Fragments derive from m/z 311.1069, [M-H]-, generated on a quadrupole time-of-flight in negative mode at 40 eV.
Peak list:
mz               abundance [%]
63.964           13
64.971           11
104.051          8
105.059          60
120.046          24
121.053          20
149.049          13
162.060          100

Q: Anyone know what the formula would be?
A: C14H20N2O4S
Q: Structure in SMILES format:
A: CC1CCCN(S(=O)(=O)N(C)c2ccc(C(=O)O)cc2)C1
